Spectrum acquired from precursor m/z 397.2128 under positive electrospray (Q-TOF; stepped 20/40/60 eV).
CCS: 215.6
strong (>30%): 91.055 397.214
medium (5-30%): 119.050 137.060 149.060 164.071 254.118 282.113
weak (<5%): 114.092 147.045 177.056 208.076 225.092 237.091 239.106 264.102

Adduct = [M+H]+
Fragments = 164.071 C9H10NO2+, 119.050 C8H7O+, 91.055 C7H7+
Diagnostic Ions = 91.055 = benzyl/tropylium
Formula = C23H28N2O4
Smiles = CC1CN(Cc2ccc(C(=O)NCc3ccc4c(c3)OCCO4)cc2)CC(C)O1
